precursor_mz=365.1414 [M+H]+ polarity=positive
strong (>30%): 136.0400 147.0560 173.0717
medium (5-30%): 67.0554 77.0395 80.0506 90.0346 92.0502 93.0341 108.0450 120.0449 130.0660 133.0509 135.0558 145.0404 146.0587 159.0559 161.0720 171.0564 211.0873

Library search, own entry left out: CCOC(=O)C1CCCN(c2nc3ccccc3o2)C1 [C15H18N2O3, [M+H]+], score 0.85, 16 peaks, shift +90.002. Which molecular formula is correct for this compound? C20H17FN4O2. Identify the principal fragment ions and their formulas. 135.0558 C7H7N2O+, 120.0449 C7H6NO+, 67.0554 C5H7+. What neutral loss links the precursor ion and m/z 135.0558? C13H11FN2O. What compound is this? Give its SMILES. Fc1ccc(-c2noc(C3CCCN(c4nc5ccccc5o4)C3)n2)cc1. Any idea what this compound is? 2-{3-[3-(4-fluorophenyl)-1,2,4-oxadiazol-5-yl]piperidin-1-yl}-1,3-benzoxazole. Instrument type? Bruker timsTOF Pro 2. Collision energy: 60 eV. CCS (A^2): 179.3.
